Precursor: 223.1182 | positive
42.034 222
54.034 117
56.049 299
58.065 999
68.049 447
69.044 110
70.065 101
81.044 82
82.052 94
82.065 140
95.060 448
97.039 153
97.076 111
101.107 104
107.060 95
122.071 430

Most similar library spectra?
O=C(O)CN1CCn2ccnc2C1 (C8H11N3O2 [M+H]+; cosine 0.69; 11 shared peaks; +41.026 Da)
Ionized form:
[M+H]+
Based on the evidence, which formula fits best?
C10H14N4O2
Label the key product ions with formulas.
122.071 C6H8N3+, 68.049 C4H6N+, 58.065 C3H8N+, 56.049 C3H6N+, 42.034 C2H4N+
What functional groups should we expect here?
carboxylic acid; tertiary amine; piperazine
Connectivity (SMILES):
CN1CCN(c2cnc(C(=O)O)cn2)CC1
MS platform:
Orbitrap ID-X
Collision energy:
60% (normalized)
